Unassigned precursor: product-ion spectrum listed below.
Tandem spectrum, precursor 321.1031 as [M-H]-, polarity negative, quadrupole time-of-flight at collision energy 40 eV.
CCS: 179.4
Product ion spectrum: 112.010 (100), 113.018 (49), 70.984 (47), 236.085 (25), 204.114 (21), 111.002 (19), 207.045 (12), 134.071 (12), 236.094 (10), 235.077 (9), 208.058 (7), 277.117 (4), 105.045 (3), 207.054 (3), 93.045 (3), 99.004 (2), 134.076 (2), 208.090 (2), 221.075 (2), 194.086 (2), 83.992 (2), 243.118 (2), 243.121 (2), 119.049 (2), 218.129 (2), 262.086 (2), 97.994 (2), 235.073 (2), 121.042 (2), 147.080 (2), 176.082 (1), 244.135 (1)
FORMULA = C14H18N4O3S
SMILES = CCn1cc(C(=O)NCc2nc(C(=O)O)cs2)c(C(C)C)n1
